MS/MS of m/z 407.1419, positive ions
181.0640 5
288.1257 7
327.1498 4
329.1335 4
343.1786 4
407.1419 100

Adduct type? [M+H]+. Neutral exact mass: 406.1351. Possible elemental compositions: C19H26F3O2PS (+0.7 ppm), C23H22N2O3S (-1.2 ppm), C14H28ClFN2O6S (+1.4 ppm), C23H25ClF2S (+3.1 ppm), C23H20ClFN4 (-3.5 ppm); 85 CHNOPSFCl formulas within 5 ppm. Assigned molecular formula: C23H22N2O3S. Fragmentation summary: 343.1786 C23H23N2O+, 327.1498 C22H19N2O+, 288.1257 C19H16N2O+. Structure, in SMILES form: C1CCCS(=O)(=O)N1c1ccc(NC(=O)c2ccc(-c3ccccc3)cc2)cc1. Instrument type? Orbitrap ID-X. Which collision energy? 20% (normalized).
